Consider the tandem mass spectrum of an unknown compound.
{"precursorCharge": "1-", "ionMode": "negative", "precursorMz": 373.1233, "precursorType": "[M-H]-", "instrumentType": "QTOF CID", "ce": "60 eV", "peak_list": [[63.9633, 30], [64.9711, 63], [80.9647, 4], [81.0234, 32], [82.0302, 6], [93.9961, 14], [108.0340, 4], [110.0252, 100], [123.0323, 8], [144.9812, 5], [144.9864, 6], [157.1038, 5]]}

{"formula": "C19H22N2O4S", "smiles": "CNS(=O)(=O)c1ccc(C(=O)N2CC3CCCCC32c2ccccc2)o1"}
